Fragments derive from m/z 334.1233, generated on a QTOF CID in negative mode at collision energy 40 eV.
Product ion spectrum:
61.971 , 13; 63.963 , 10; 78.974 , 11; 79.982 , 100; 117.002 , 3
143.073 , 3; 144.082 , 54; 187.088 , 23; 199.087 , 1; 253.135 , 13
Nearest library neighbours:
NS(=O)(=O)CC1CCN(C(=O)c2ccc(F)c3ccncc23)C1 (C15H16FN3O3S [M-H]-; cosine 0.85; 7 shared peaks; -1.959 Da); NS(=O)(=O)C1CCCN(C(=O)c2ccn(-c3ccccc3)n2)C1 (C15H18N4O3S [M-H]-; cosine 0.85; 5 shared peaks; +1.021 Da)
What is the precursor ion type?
[M-H]-
Which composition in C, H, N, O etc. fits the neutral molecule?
C16H21N3O3S
Structure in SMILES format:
Cc1ccc2[nH]c(C(=O)N3CCCC3CS(N)(=O)=O)cc2c1C
